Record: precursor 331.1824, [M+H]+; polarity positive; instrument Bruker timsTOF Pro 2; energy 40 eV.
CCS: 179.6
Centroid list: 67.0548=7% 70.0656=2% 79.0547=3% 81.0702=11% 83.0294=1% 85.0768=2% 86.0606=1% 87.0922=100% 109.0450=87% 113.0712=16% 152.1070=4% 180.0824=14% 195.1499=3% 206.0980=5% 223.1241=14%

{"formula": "C19H23FN2O2", "name": "2-(cyclopent-2-en-1-yl)-1-{4-[2-(2-fluorophenyl)acetyl]piperazin-1-yl}ethan-1-one", "smiles": "O=C(Cc1ccccc1F)N1CCN(C(=O)CC2C=CCC2)CC1"}
